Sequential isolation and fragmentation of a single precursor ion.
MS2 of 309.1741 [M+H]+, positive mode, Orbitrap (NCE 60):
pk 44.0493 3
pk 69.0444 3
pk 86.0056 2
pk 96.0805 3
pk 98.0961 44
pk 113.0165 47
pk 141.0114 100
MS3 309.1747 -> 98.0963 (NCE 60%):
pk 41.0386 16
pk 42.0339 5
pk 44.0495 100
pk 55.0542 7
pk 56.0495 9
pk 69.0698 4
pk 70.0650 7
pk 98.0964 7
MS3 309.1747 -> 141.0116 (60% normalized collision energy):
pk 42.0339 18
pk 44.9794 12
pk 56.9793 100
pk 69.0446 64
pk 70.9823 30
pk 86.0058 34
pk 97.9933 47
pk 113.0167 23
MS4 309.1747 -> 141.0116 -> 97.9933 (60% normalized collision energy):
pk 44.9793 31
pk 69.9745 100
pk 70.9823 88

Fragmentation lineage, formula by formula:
C15H25N4OS+ -(C9H13N3OS)-> C6H12N+
C15H25N4OS+ -(C10H20N2)-> C5H5N2OS+ -(C2H3O)-> C3H2N2S+
FORMULA	C15H24N4OS
SMILES	CNc1ncc(C(=O)N2CCCC(N3CCCC3)CC2)s1
